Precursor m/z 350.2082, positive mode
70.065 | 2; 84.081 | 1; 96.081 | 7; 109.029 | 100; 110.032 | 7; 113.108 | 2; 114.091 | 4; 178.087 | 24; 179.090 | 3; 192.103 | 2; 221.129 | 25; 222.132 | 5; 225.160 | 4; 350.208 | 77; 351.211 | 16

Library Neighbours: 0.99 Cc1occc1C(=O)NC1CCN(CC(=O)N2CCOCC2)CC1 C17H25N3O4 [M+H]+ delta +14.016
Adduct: [M+H]+
Candidate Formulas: C18H27N3O4 (+2.2 ppm), C17H32ClNO4 (-3.0 ppm), C13H28ClN7O2 (+4.6 ppm), C12H28N7O3P (+5.2 ppm), C18H28ClN5 (-6.9 ppm); 29 CHNOPSFCl formulas within 10 ppm
Formula: C18H27N3O4
Precursor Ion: C18H28N3O4+
Smiles: Cc1occc1C(=O)NC1CCN(CC(=O)NCC2CCCO2)CC1
Instrument: Bruker timsTOF Pro 2
Collision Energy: 20/40/60 eV combined
Ccs: 192.2
